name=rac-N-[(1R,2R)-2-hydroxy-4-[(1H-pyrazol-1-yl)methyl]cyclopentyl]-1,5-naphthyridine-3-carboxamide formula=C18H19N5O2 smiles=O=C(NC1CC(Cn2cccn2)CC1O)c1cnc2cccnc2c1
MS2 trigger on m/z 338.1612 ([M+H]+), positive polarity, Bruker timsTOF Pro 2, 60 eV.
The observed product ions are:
69.0454;7 C3H5N2+
75.0231;2
77.0390;17 C6H5+
79.0544;15 C6H7+
102.0344;55 C7H4N+
129.0456;100 C8H5N2+
131.0601;4 C8H7N2+
157.0397;12 C9H5N2O+
174.0660;3 C9H8N3O+
Ion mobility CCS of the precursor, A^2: 182.8
